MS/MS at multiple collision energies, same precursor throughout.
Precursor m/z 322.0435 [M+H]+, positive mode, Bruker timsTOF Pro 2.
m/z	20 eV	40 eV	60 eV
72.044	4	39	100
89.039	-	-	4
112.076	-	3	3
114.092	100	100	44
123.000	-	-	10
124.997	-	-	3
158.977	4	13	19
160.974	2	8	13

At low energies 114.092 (C6H12NO+) dominates the spectrum; 72.044 (C3H6NO+) does so at high energies.
{"fragments": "158.977 C7H5Cl2+; 114.092 C6H12NO+; 72.044 C3H6NO+", "formula": "C13H17Cl2NO2S", "smiles": "CN(C)C(=O)CCCS(=O)Cc1ccc(Cl)c(Cl)c1"}
